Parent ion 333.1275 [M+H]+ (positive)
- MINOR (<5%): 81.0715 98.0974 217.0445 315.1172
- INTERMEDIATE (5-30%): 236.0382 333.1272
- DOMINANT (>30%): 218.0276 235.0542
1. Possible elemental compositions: C17H17F5O (+0.8 ppm), C17H20N2O3S (+2.3 ppm), C13H26ClFO4S (-6.7 ppm), C17H23ClF2S (+7.6 ppm); 74 CHNOPSFCl formulas within 10 ppm
2. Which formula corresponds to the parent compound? C17H20N2O3S
3. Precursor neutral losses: H2O (water) to 315.1172
4. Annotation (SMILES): COc1ccccc1-c1nc(C(=O)NC2(CO)CCCC2)cs1
5. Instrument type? Bruker timsTOF Pro 2
6. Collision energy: 20 eV
7. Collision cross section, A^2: 180.5
